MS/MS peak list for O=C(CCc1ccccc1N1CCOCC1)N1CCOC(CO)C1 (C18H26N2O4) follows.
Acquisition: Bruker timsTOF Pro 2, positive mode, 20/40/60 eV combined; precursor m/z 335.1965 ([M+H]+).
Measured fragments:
91.055   4 C7H7+
117.058   4 C8H7N+
120.082   3 C8H10N+
130.066   5 C9H8N+
131.073   6 C9H9N+
132.081   7 C9H10N+
144.082   12 C10H10N+
146.097   12 C10H12N+
148.113   7 C10H14N+
174.092   12 C11H12NO+
176.108   29 C11H14NO+
190.087   5 C11H12NO2+
190.123   5 C12H16NO+
200.108   2 C13H14NO+
218.118   41 C13H16NO2+
335.198   100 C18H27N2O4+
